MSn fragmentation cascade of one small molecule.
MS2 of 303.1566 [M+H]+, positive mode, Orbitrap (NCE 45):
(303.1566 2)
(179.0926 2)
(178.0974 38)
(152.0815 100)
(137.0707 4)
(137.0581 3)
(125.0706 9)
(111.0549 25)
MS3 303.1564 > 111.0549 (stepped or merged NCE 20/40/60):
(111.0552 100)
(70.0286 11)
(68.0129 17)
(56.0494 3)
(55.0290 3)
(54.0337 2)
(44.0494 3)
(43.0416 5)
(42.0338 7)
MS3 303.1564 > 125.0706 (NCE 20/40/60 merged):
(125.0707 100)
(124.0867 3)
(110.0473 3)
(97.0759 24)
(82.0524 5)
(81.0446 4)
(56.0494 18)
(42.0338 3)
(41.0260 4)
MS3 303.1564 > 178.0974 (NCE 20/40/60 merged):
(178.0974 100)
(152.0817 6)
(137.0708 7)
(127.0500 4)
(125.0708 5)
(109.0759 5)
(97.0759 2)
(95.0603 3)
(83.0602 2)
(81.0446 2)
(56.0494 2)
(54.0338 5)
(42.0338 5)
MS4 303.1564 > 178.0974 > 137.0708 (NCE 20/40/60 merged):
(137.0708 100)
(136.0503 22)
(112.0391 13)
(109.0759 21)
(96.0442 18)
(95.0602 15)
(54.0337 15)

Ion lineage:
C14H19N6O2+ -(C9H12N4O)-> C5H7N2O+
C14H19N6O2+ -(C5H7N3O)-> C9H12N3O+ -(C2H3N)-> C7H9N2O+
Q: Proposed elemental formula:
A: C14H18N6O2
Q: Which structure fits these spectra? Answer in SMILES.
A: COc1cc(N2CCN(c3nccn(C)c3=O)CC2)ncn1
